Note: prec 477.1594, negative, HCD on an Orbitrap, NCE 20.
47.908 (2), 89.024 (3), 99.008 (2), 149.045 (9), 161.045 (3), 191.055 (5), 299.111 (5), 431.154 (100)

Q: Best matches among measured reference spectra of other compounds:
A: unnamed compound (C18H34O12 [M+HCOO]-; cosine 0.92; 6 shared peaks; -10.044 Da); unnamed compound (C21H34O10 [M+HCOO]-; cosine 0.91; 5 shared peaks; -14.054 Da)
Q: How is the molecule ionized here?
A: [M+HCOO]-
Q: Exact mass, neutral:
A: 432.1632
Q: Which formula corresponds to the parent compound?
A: C19H28O11
Q: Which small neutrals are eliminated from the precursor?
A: CH2O2 (formic acid from the adduct) to 431.154
Q: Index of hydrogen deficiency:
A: 6
Q: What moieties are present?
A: phenol; alcohol; glycoside; benzene ring
Q: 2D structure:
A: O1C(CO)C(O)C(O)C(OC2OCC(O)(CO)C2O)C1OCCc1ccc(O)cc1
Q: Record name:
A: Darendoside A
Q: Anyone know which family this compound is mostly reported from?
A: Lamiaceae
